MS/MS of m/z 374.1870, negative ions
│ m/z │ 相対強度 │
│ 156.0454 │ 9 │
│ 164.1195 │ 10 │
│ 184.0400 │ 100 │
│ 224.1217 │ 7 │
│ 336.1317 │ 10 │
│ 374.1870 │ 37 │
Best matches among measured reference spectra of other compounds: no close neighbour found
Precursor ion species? [M-H]-
Assigned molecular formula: C23H25N3O2
What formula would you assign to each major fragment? 184.0400 C11H6NO2-, 156.0454 C10H6NO-
Give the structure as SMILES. O=C(Cc1cc2ccccc2[nH]c1=O)N1CCN(CCc2ccccc2)CC1
MS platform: Orbitrap ID-X
Collision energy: stepped or merged NCE 20/30/60
